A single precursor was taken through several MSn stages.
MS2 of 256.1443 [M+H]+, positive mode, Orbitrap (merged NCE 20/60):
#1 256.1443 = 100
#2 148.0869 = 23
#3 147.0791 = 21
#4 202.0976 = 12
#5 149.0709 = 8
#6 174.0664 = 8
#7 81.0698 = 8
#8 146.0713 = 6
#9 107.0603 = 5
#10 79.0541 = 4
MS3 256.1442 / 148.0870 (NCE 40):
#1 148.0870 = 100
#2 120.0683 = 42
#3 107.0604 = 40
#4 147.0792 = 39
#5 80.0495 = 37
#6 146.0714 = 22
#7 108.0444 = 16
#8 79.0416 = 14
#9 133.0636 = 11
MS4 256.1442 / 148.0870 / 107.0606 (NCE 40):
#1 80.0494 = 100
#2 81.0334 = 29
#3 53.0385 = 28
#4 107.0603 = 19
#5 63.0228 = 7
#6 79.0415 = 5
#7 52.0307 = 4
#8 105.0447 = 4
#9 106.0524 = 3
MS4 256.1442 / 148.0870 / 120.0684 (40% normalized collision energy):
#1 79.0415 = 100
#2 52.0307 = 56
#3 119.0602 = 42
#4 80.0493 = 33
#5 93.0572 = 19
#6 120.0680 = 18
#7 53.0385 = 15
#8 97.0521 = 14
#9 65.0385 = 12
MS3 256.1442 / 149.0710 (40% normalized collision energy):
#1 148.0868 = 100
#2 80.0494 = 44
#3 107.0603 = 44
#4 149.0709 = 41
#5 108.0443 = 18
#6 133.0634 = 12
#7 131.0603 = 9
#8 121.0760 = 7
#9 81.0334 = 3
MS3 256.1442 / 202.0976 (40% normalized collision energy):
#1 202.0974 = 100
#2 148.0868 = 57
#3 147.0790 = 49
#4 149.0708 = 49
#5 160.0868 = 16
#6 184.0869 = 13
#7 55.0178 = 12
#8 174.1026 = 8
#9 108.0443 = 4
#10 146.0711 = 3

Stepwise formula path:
C15H18N3O+, minus C7H8O gives C8H10N3+, minus C2H3N gives C6H7N2+
C15H18N3O+, minus C7H8O gives C8H10N3+, minus CH2N gives C7H8N2+
C15H18N3O+, minus C4H6 gives C11H12N3O+
Formula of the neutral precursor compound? C15H17N3O
Give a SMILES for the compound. Cc1nc2ccc(NC(=O)C3CC4CC4C3)cc2[nH]1
